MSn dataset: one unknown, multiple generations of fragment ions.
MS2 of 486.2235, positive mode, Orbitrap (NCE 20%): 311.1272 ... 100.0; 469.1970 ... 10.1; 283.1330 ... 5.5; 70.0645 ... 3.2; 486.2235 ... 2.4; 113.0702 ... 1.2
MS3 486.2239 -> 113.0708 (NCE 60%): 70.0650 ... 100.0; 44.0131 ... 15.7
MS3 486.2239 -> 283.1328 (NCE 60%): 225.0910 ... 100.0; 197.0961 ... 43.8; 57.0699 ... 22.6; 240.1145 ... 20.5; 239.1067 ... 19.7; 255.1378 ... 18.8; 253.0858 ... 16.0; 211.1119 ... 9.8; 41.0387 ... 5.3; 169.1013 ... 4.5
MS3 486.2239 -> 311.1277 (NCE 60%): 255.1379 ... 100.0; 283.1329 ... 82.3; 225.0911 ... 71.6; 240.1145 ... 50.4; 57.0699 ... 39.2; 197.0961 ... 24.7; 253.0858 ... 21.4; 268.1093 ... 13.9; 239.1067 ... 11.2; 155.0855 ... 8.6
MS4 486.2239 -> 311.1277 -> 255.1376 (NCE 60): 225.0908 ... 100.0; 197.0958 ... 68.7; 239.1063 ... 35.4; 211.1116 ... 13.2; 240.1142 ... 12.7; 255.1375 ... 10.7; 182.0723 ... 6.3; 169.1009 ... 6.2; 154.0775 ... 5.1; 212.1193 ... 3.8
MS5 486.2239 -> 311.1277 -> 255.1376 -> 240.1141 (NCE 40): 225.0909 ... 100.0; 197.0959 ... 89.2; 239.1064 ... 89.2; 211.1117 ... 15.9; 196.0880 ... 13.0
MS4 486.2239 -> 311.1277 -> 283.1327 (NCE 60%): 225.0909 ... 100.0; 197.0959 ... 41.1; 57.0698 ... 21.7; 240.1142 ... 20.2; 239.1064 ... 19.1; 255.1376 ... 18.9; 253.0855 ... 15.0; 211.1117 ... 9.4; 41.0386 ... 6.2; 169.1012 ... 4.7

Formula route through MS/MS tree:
C25H32N3O7+ -(C20H23NO6)-> C5H9N2O+
C25H32N3O7+ -(C7H13N3O4)-> C18H19O3+
C25H32N3O7+ -(C6H13N3O3)-> C19H19O4+ -(C2O2)-> C17H19O2+ -(CH3)-> C16H16O2+
C25H32N3O7+ -(C6H13N3O3)-> C19H19O4+ -(CO)-> C18H19O3+
Adduct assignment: [M+H]+. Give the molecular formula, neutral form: C25H31N3O7. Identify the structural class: Phenylpropanoids and polyketides / Coumarins and derivatives. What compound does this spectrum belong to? EiM07-29236. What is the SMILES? Cc1c(CC(=O)NC(CCCNC(N)=O)C(=O)O)c(=O)oc2c(C)c3occ(C(C)(C)C)c3cc12.
